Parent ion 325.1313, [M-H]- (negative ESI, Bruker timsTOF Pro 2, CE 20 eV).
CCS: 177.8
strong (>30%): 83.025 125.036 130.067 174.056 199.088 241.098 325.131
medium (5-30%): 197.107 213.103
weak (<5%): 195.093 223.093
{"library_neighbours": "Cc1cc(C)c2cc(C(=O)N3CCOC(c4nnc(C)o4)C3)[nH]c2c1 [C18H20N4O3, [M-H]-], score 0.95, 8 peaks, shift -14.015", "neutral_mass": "326.1379", "formula": "C17H18N4O3", "fragments": "241.098 C14H13N2O2-; 213.103 C13H13N2O-; 199.088 C12H11N2O-; 195.093 C13H11N2-; 130.067 C9H8N-; 125.036 C5H5N2O2-; 83.025 C3H3N2O-", "groups": "amide, benzene ring, indole, morpholine", "smiles": "Cc1ccc2cc(C(=O)N3CCOC(c4nnc(C)o4)C3)[nH]c2c1", "name": "6-methyl-2-[2-(5-methyl-1,3,4-oxadiazol-2-yl)morpholine-4-carbonyl]-1H-indole"}
